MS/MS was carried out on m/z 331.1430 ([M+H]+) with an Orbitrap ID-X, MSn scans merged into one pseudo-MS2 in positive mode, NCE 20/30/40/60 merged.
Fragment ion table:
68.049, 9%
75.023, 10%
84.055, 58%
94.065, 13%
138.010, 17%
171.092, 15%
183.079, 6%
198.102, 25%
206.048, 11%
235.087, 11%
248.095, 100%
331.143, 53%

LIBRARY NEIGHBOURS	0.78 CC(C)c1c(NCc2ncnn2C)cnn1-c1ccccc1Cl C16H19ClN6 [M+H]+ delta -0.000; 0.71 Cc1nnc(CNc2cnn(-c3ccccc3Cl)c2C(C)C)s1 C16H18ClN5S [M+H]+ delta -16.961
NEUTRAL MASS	330.1360
CANDIDATE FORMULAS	C16H19ClN6 (-0.8 ppm), C13H25ClF2N2OS (+4.0 ppm), C14H23F4O2P (-4.4 ppm), C10H23FN4O5S (-4.8 ppm); 30 CHNOPSFCl formulas within 5 ppm
FORMULA	C16H19ClN6
GROUPS	benzene ring, pyrazole, aryl chloride
SMILES	CC(C)c1c(NCc2cnnn2C)cnn1-c1ccccc1Cl
